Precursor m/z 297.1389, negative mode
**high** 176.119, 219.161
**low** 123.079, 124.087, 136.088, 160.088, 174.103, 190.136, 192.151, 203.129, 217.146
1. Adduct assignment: [M-H]-
2. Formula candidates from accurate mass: C13H22N4O2S (-0.6 ppm), C12H24ClFN2O3 (+0.8 ppm), C10H24Cl2N6 (+7.5 ppm), C11H21F3N4S (+7.6 ppm), C20H23Cl (-8.9 ppm); 27 CHNOPSFCl formulas within 10 ppm
3. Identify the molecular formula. C13H22N4O2S
4. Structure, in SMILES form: CC(C)c1n[nH]c(C2CN(S(C)(=O)=O)CC2C2CC2)n1
5. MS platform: Bruker timsTOF Pro 2
6. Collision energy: 40 eV
7. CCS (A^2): 179.8
